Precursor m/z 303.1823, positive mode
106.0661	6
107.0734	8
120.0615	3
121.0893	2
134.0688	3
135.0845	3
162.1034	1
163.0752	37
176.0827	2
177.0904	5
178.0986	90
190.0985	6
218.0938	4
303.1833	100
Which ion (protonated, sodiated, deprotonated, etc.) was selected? [M+H]+. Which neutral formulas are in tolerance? C16H22N4O2 (+2.5 ppm), C15H27ClN2O2 (-3.6 ppm), C16H30OS2 (+4.0 ppm), C15H26O6 (+6.9 ppm); 16 CHNOPSFCl formulas within 10 ppm. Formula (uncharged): C16H22N4O2. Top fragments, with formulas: 218.0938 C11H12N3O2+, 190.0985 C10H12N3O+, 178.0986 C9H12N3O+, 107.0734 C7H9N+, 106.0661 C7H8N+. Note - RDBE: 8. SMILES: C1CCC(NC(=O)COc2nn(C)c3nc(C)cc(C)c23)C1. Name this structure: N-cyclopentyl-2-({1,4,6-trimethyl-1H-pyrazolo[3,4-b]pyridin-3-yl}oxy)acetamide. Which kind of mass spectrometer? Bruker timsTOF Pro 2. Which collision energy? stepped 20/40/60 eV. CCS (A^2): 179.8.
